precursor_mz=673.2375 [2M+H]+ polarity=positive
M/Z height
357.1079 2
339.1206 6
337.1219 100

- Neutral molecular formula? C16H20N2O4S
- Interpreted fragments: 337.1219 C16H21N2O4S+
- What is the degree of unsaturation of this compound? 8
- Which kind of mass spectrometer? Bruker timsTOF Pro 2
- Collision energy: 20 eV
- CCS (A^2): 262.6
